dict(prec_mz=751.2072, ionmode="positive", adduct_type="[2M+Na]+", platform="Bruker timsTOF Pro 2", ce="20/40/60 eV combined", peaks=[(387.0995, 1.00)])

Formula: C17H20N2O5S.
